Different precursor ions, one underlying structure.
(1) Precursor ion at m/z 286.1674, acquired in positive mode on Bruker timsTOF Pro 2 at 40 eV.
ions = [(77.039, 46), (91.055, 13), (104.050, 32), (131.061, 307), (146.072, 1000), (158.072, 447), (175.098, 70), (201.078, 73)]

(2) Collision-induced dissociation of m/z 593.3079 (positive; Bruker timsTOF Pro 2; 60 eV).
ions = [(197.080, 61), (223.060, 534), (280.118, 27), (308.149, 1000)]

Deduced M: 285.1601 from 286.1674 as [M+H]+, 285.1593 from 593.3079 as [2M+Na]+.
{"formula": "C15H19N5O", "fragments": "from the [2M+Na]+ precursor, 308.149 C15H19N5NaO+, 223.060 C10H8N4NaO+, 197.080 C9H10N4Na+", "name": "3-(cyclobutylmethyl)-1-[(4-phenyl-4H-1,2,4-triazol-3-yl)methyl]urea", "smiles": "O=C(NCc1nncn1-c1ccccc1)NCC1CCC1"}
